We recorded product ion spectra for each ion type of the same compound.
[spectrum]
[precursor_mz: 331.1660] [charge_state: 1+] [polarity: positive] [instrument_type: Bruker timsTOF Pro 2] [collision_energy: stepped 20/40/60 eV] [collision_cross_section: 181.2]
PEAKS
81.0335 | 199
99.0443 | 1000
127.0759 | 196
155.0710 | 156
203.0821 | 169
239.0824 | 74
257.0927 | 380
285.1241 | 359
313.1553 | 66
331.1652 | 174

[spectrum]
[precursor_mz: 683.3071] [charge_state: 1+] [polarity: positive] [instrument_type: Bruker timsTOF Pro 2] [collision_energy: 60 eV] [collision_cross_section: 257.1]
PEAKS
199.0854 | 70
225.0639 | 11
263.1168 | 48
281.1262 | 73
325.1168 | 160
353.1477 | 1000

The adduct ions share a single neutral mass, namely 330.1587 from 331.1660 as [M+H]+; 330.1589 from 683.3071 as [2M+Na]+.
{"formula": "C18H22N2O4", "fragments": "from the [M+H]+ precursor, 285.1241 C16H17N2O3+; 257.0927 C14H13N2O3+; 127.0759 C7H11O2+; 99.0443 C5H7O2+; 81.0335 C5H5O+", "smiles": "CCOC(=O)C1(C(=O)Nc2cccc(N3CCCC3=O)c2)CCC1"}
